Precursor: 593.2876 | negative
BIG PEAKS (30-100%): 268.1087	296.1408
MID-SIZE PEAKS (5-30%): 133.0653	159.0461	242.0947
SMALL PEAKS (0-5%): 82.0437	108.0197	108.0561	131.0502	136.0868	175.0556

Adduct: [2M-H]-
Formula: C17H19N3O2
Precursor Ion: C34H37N6O4-
Fragments: 296.1408 C17H18N3O2-; 268.1087 C15H14N3O2-; 242.0947 C13H12N3O2-; 159.0461 C10H7O2-; 133.0653 C9H9O-
Groups: amide; phenol; benzene ring; pyrazole
Name: rac-(1R,2R)-N-(1-cyclobutyl-1H-pyrazol-5-yl)-2-(3-hydroxyphenyl)cyclopropane-1-carboxamide
Smiles: O=C(Nc1ccnn1C1CCC1)C1CC1c1cccc(O)c1
Instrument: Bruker timsTOF Pro 2
Collision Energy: 60 eV
Ccs: 235.7
